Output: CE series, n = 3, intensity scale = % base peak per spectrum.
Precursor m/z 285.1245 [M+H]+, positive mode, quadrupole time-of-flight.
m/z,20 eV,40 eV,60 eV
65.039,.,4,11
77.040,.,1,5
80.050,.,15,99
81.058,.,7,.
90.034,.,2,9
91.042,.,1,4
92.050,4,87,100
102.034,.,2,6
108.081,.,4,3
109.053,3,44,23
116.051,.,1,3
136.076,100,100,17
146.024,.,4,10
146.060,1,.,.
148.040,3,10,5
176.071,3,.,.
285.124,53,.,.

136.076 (C8H10NO+) dominates at low energy and 92.050 (C6H6N+) at high energy.
Identify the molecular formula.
C16H16N2O3
Please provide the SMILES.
C(COc1ccc(C#N)cc1OC)n1cccc(C)c1=O
